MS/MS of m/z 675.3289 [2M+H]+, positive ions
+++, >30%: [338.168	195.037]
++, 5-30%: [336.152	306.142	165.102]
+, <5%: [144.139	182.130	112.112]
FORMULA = C17H21F2N3O2
FRAGMENTS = 338.168 C17H22F2N3O2+, 336.152 C17H20F2N3O2+, 306.142 C16H18F2N3O+
SMILES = COC1CCN(C(=O)c2ccc3[nH]c(C(F)F)nc3c2)CC1(C)C
INSTRUMENT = Bruker timsTOF Pro 2
COLLISION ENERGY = stepped 20/40/60 eV
CCS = 259.7
